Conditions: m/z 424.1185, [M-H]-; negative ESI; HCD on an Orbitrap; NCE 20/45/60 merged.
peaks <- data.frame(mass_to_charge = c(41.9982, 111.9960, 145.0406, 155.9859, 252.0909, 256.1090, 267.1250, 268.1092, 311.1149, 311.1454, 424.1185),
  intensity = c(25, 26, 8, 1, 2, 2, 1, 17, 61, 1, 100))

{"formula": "C21H20ClN5O3", "fragments": "311.1149 C16H15N4O3-; 111.9960 C5H3ClN-; 41.9982 CNO-", "smiles": "O=C(NCC1CCCN(C(=O)c2n[nH]c3ccccc3c2=O)C1)c1ccncc1Cl"}
